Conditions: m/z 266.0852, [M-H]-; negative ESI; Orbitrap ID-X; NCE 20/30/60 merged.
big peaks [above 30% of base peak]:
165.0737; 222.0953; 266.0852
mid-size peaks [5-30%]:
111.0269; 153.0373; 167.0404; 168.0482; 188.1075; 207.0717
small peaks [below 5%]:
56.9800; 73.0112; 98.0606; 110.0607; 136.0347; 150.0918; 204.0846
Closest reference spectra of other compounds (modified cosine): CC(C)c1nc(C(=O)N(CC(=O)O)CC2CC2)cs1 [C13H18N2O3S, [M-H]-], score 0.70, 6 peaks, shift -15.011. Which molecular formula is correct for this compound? C13H17NO3S. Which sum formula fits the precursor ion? C13H16NO3S-. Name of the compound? 2-[N-(cyclopropylmethyl)-1-(2,5-dimethylthiophen-3-yl)formamido]acetic acid. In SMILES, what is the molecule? Cc1cc(C(=O)N(CC(=O)O)CC2CC2)c(C)s1.
